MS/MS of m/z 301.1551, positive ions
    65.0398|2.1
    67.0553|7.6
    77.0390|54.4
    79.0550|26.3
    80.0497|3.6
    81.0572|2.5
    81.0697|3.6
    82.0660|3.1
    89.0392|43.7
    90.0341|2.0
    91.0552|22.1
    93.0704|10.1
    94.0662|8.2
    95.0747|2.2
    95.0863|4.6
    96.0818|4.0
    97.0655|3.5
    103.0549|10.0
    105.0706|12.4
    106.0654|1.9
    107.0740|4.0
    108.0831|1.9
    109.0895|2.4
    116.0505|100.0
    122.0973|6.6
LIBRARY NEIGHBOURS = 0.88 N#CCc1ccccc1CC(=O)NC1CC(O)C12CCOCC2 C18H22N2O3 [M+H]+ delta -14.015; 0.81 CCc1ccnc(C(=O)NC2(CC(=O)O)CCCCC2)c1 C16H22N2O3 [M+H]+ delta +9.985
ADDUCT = [M+H]+
FORMULA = C17H20N2O3
PRECURSOR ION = C17H21N2O3+
FRAGMENTS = 116.0505 C8H6N+; 105.0706 C8H9+; 103.0549 C8H7+; 93.0704 C7H9+; 91.0552 C7H7+; 89.0392 C7H5+; 79.0550 C6H7+; 77.0390 C6H5+
DIAGNOSTIC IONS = 91.0552 = benzyl/tropylium; 77.0390 = phenyl
SMILES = N#Cc1cccc(CC(=O)NC2CC(O)C23CCOCC3)c1
NAME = 2-(3-cyanophenyl)-N-[(1R,3R)-3-hydroxy-7-oxaspiro[3.5]nonan-1-yl]acetamide
INSTRUMENT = Bruker timsTOF Pro 2
COLLISION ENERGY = 60 eV
CCS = 173.2
